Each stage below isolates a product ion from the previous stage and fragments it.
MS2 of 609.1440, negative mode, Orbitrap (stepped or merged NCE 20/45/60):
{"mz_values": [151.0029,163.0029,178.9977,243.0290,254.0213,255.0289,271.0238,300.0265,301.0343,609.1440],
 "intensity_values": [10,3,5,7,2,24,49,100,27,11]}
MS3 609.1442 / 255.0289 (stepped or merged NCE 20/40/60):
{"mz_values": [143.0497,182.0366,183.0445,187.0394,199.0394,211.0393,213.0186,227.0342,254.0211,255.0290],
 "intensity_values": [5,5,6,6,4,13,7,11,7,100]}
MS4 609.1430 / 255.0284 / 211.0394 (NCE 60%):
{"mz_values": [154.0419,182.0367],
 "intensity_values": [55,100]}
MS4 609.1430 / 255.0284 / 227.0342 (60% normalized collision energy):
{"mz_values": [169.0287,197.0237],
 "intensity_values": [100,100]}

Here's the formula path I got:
C27H29O16-, minus C13H22O11 gives C14H7O5-, minus CO2 gives C13H7O3-
C27H29O16-, minus C13H22O11 gives C14H7O5-, minus CO gives C13H7O4-
Adduct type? [M-H]-. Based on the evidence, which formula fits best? C27H30O16. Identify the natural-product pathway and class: Shikimates and Phenylpropanoids; Flavonoids; Flavonols. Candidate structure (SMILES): c1c(O)cc2oc(-c3ccc(O)c(O)c3)c(OC3OC(COC4OC(C)C(O)C(O)C4O)C(O)C(O)C3O)c(=O)c2c1O. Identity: RUTIN. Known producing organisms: Hypericum perforatum, Styphnolobium japonicum, Vitis vinifera and 667 more.
